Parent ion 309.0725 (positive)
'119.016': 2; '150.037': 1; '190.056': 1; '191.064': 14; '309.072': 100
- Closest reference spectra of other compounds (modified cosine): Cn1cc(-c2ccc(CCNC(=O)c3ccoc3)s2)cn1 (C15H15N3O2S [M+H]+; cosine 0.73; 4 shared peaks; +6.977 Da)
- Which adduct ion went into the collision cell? [M+H]+
- Formula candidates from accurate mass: C14H16N2O2S2 (-0.3 ppm), C9H19F2O5PS (-2.2 ppm), C8H19Cl2FN4OS (+3.8 ppm), C22H9FO (+4.8 ppm); 38 CHNOPSFCl formulas within 5 ppm
- Neutral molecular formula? C14H16N2O2S2
- Can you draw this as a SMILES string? CN(c1nc(-c2ccccc2)cs1)C1CCS(=O)(=O)C1
- MS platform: Orbitrap ID-X
- Energy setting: NCE 20
